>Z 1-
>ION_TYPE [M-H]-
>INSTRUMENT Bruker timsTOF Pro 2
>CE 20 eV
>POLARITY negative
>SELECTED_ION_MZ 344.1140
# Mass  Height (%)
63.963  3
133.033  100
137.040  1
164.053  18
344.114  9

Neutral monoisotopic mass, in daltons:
345.1210
Chemical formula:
C16H21F2NO3S
Molecular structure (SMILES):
CC(NC(=O)CCS(=O)(=O)C1CCCC1)c1ccc(F)cc1F
